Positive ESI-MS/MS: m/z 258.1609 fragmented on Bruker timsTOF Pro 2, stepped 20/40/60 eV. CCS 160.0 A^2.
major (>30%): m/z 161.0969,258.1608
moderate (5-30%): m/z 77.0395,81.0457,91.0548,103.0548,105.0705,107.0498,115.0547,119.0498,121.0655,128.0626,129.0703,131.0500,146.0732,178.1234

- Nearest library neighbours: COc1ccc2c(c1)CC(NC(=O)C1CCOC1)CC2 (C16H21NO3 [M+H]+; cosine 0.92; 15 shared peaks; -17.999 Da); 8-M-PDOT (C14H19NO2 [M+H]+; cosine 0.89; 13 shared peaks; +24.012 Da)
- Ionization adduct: [M+H]+
- Possible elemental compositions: C12H20FN3O2 (-1.3 ppm), C15H19N3O (+3.2 ppm), C14H24ClNO (-4.0 ppm); 9 CHNOPSFCl formulas within 10 ppm
- Formula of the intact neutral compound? C15H19N3O
- Major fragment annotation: 161.0969 C11H13O+, 131.0500 C9H7O+, 129.0703 C10H9+, 128.0626 C10H8+, 121.0655 C8H9O+, 103.0548 C8H7+, 91.0548 C7H7+, 81.0457 C4H5N2+
- Deduced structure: [nH]1ccc(CN2CCCC2c2ccc(OC)cc2)n1
